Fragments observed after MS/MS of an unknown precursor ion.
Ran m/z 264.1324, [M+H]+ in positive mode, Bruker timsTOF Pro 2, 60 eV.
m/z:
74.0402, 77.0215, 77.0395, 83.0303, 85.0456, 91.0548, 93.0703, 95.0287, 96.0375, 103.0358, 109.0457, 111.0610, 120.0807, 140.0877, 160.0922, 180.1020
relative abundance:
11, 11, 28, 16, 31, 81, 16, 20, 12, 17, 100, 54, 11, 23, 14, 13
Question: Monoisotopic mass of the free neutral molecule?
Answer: 263.1245
Question: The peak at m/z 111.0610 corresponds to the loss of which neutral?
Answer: C4H9F2N3O
Question: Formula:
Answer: C11H16F3N3O
Question: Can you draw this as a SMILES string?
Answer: Cc1noc(CN2CCC(C(F)(F)F)C2(C)C)n1
